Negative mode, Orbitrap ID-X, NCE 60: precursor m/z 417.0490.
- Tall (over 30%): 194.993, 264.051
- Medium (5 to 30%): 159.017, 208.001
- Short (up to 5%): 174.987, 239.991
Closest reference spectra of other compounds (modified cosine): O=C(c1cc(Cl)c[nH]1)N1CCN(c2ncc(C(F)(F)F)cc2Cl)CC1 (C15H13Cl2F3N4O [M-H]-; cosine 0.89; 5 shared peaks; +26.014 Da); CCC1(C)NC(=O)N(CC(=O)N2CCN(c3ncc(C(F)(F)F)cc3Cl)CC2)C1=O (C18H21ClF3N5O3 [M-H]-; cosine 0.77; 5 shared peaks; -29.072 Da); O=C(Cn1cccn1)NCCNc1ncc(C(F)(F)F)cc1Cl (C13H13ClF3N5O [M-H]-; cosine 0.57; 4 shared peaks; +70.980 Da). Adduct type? [M-H]-. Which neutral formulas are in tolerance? C29H10N2S (-0.5 ppm), C14H12ClN10O2P (-1.9 ppm), C17H15Cl2F3N4O (-2.9 ppm), C16H16ClFN2O8 (-3.9 ppm), C15H22ClF2O5PS (-4.6 ppm); 153 CHNOPSFCl formulas within 5 ppm. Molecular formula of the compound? C17H15Cl2F3N4O. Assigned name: 4-[3-CHLORO-5-(TRIFLUOROMETHYL)PYRIDIN-2-YL]-N-(3-CHLOROPHENYL)PIPERAZINE-1-CARBOXAMIDE. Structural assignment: O=C(Nc1cccc(Cl)c1)N1CCN(c2ncc(C(F)(F)F)cc2Cl)CC1.
